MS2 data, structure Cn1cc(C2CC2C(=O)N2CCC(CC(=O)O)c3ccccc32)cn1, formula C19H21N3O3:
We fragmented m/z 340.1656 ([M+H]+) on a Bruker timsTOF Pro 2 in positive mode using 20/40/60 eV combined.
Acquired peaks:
80.050 77 C5H6N+
94.066 99 C6H8N+
121.077 289 C7H9N2+
130.066 54 C9H8N+
132.082 87 C9H10N+
149.072 999 C8H9N2O+
340.167 51 C19H22N3O3+
CCS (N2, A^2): 181.7
